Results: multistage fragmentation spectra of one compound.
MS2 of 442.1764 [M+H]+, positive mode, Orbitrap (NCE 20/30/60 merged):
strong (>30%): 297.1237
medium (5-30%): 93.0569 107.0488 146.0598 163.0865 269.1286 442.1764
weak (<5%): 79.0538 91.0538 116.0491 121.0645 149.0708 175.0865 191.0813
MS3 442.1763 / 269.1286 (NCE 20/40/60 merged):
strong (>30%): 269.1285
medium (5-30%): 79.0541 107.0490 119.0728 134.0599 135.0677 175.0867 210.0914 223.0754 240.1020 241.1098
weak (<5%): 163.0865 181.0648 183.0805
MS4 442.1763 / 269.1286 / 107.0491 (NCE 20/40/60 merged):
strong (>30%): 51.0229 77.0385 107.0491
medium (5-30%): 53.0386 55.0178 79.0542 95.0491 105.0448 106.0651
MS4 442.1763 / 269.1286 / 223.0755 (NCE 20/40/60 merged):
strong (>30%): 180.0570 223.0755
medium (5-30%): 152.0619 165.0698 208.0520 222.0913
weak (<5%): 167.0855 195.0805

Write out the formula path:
C26H24N3O4+, minus C10H7NO2 gives C16H17N2O2+, minus C9H10N2O gives C7H7O+
C26H24N3O4+, minus C10H7NO2 gives C16H17N2O2+, minus CH6N2 gives C15H11O2+
Formula: C26H23N3O4
Smiles: COc1ccc(C=NNC(=O)COc2ccccc2)cc1COc1cccc2cccnc12
